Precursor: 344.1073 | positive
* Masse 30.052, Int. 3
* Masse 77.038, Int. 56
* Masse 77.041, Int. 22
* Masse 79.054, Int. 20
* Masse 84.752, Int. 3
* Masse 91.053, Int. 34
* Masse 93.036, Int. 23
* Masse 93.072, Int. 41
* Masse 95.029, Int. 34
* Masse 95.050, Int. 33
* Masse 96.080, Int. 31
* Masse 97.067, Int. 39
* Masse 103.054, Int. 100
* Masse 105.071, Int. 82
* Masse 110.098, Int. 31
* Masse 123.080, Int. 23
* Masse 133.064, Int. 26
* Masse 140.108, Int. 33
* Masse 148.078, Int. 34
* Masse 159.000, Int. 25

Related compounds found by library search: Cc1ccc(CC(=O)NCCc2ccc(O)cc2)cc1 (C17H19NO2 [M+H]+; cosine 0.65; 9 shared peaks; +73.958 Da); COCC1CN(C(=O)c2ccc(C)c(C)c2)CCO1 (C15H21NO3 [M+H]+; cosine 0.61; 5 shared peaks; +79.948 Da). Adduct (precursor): [M+H]+. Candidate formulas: C17H14F5NO (+1.4 ppm), C16H19ClFNO4 (+4.0 ppm), C11H17ClF3N5O2 (-6.6 ppm), C14H18F5NOS (-8.5 ppm), C14H19ClFN5S (-9.8 ppm); 80 CHNOPSFCl formulas within 10 ppm. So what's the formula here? C16H19ClFNO4. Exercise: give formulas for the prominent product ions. 140.108 C8H14NO+; 103.054 C8H7+; 97.067 C6H9O+; 95.029 C6H4F+; 77.038 C6H5+. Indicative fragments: 77.038 = phenyl. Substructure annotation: amide; alcohol; benzene ring; aryl fluoride; aryl chloride. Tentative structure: C(=O)(COc1ccc(Cl)c(F)c1)NC1CC(O)C12CCOCC2. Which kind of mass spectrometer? Bruker timsTOF Pro 2. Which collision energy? 40 eV. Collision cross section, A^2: 179.7.
